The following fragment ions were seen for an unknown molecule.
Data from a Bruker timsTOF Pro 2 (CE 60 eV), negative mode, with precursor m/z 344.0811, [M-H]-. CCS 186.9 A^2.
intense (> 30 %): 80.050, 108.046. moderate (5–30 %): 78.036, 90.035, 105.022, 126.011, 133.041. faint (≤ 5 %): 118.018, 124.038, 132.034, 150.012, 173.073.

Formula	C17H16ClN3O3
Groups	amide, lactam, benzene ring, pyridine, aryl chloride
Smiles	c1cn(C)c(=O)cc1C(=O)NC1CC(=O)N(c2ccccc2Cl)C1
Name	N-[1-(2-chlorophenyl)-5-oxopyrrolidin-3-yl]-1-methyl-2-oxo-1,2-dihydropyridine-4-carboxamide
